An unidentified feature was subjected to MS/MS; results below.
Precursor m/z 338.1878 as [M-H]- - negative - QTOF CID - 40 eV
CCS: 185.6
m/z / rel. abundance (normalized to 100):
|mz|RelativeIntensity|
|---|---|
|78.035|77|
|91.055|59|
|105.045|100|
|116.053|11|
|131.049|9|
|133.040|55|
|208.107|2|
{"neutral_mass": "339.1947", "formula": "C20H25N3O2", "rdbe": "10", "smiles": "c1cnccc1CNC(=O)N(CCCO)C1CCCc2ccccc21"}
